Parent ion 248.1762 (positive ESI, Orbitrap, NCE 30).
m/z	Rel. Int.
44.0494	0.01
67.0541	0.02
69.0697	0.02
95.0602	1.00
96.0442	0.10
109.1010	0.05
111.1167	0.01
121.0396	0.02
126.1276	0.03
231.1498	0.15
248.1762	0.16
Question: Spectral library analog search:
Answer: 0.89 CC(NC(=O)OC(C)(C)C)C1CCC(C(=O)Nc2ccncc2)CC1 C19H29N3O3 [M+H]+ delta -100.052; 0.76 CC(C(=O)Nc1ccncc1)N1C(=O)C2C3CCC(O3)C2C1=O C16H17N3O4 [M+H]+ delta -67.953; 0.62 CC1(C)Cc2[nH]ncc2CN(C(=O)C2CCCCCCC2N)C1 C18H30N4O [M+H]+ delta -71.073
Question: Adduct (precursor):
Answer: [M+H]+
Question: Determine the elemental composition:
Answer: C14H21N3O
Question: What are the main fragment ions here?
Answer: 231.1498 C14H19N2O+; 109.1010 C8H13+; 96.0442 C5H6NO+; 95.0602 C5H7N2+
Question: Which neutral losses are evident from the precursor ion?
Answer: H3N (ammonia) to 231.1498
Question: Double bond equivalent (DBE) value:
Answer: 6
Question: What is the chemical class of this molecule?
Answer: Organonitrogen compounds / N-arylamides
Question: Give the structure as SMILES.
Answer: c1cc(NC(=O)C2CCC(C(C)N)CC2)ccn1
Question: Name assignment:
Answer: trans-4-[(1R)-1-aminoethyl]-N-pyridin-4-ylcyclohexane-1-carboxamide
